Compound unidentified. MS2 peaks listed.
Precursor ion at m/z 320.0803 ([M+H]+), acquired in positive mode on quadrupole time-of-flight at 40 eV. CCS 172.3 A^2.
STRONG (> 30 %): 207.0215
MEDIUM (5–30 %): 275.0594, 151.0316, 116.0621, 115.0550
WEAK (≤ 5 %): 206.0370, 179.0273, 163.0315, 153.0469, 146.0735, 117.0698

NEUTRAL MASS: 319.0724
FRAGMENTS: 207.0215 C11H8ClO2+; 153.0469 C9H10Cl+; 151.0316 C9H8Cl+; 116.0621 C9H8+; 115.0550 C9H7+
FORMULA: C15H14ClN3O3
GROUPS: amide, benzene ring, furan, aryl chloride
SMILES: CCc1nonc1NC(=O)c1oc2cc(C)c(Cl)cc2c1C
